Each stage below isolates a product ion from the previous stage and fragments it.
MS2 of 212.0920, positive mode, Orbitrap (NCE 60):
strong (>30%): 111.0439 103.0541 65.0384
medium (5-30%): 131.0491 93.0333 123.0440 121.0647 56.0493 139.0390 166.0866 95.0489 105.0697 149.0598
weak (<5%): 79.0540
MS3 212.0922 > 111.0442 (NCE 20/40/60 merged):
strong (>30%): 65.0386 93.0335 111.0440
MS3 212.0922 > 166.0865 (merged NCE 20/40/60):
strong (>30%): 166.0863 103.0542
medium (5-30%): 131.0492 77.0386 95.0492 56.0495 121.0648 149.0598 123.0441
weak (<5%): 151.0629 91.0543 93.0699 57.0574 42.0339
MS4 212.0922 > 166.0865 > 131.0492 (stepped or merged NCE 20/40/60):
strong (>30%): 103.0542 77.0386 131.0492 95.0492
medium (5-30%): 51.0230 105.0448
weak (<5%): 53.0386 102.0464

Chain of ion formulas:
C10H14NO4+ -(C4H7NO2)-> C6H7O2+
C10H14NO4+ -(CH2O2)-> C9H12NO2+ -(H5NO)-> C9H7O+
{"adduct": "[M+H]+", "formula": "C10H13NO4", "class": "Phenylpropanoids and polyketides / Phenylpropanoic acids", "smiles": "CC(N)(Cc1ccc(O)c(O)c1)C(=O)O", "name": "methyldopa"}
